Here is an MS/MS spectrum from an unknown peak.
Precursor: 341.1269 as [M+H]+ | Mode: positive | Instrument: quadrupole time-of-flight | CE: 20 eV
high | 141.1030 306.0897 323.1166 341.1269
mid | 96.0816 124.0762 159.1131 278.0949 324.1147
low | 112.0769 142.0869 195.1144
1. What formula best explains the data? C16H21ClN2O4
2. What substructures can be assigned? amide; alcohol; benzene ring; piperidine; aryl chloride
3. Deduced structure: NC(=O)CC1(O)CCCN(C(=O)CCOc2ccc(Cl)cc2)C1
